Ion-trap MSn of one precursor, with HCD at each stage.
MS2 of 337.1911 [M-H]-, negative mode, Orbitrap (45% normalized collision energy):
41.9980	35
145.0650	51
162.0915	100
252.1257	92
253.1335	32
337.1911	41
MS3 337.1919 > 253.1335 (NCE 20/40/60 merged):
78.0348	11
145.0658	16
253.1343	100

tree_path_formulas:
C21H25N2O2- -(C5H8O)-> C16H17N2O-
Question: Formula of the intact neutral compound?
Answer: C21H26N2O2
Question: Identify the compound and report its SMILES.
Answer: Cc1ccccc1CCC(=O)NC(c1cccnc1)C1CCOCC1
